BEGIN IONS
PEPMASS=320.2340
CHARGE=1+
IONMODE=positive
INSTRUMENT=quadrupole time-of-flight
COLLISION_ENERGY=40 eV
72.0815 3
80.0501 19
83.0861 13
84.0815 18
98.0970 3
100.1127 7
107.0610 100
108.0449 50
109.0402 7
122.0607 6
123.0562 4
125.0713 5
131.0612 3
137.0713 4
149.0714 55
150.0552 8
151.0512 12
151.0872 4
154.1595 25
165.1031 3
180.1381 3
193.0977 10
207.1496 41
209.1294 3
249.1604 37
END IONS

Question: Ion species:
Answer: [M+H]+
Question: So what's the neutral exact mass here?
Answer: 319.2260
Question: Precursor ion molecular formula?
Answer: C18H30N3O2+
Question: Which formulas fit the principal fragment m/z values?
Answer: 149.0714 C8H9N2O+; 108.0449 C6H6NO+; 107.0610 C6H7N2+
Question: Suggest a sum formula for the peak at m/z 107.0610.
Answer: C6H7N2+
Question: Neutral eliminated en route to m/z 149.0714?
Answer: C10H21NO
Question: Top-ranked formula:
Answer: C18H29N3O2
Question: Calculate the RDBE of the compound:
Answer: 6
Question: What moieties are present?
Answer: amide; tertiary amine; pyrrolidine
Question: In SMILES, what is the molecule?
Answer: N(C(=O)c1c(C2CC2)noc1C)C(CC(C)C)CN1CCCC1
